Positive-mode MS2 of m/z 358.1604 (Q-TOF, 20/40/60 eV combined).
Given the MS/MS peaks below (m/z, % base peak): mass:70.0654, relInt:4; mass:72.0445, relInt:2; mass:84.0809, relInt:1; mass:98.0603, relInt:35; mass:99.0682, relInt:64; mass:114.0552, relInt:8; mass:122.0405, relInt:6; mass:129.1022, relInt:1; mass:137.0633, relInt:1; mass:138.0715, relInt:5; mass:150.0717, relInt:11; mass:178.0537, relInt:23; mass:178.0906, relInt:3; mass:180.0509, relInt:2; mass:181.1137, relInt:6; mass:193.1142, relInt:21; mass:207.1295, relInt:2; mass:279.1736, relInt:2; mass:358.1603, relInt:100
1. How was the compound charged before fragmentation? [M+H]+
2. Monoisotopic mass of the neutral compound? 357.1522
3. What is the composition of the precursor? C16H25FN3O3S+
4. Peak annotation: 193.1142 C11H14FN2+; 181.1137 C10H14FN2+; 178.0537 C6H12NO3S+; 150.0717 C9H9FN+; 138.0715 C8H9FN+; 122.0405 C7H5FN+; 99.0682 C5H9NO+; 98.0603 C5H8NO+
5. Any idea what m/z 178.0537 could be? C6H12NO3S+
6. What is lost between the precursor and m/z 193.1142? C5H11NO3S
7. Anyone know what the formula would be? C16H24FN3O3S
8. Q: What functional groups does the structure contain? amide, tertiary amine, aniline nitrogen, benzene ring, piperazine, aryl fluoride
9. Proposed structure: C1CN(CCNC(=O)C(C)S(C)(=O)=O)CCN1c1ccc(F)cc1
